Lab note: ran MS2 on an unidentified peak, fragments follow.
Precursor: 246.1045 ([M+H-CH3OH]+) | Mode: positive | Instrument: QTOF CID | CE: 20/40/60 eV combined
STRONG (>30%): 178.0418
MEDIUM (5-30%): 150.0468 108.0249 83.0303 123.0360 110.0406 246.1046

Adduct [M+H-CH3OH]+ -> M = 246.1045 + 31.0189 = 277.1234 Da
18 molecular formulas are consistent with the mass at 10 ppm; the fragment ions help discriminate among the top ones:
C14H16FN3O2 +2.8 ppm, 96%
C12H21FNO3P -3.1 ppm, 17%
C7H13F2N9O +8.4 ppm, 29%
The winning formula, C14H16FN3O2, shows a +2.8 ppm deviation and RDBE 8.
MS2 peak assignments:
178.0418 C8H5FN3O+, loss of C5H8
150.0468 C7H5FN3+, loss of C6H8O
Proposed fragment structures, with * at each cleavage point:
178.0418 *C(=O)Nc1nc2ccc(F)cc2[nH]1
150.0468 *Nc1nc2ccc(F)cc2[nH]1
The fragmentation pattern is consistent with COC(C)(C(=O)Nc1nc2ccc(F)cc2[nH]1)C1CC1, formula C14H16FN3O2.
